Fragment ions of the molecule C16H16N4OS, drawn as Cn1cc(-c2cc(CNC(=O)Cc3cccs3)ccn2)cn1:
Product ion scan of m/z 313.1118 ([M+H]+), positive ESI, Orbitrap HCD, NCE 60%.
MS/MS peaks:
**above 30% of base peak** 173.0951, 215.0932 [C11H11N4O+]
**5-30%** 97.0107 [C5H5S+], 99.0263 [C5H7S+], 119.0604 [C7H7N2+], 131.0605 [C8H7N2+], 132.0683 [C8H8N2+], 145.0762, 159.0793, 160.0871 [C9H10N3+], 172.0873 [C10H10N3+], 174.0664, 187.0981 [C10H11N4+], 188.0824, 188.1059
**below 5%** 313.1126 [C16H17N4OS+]
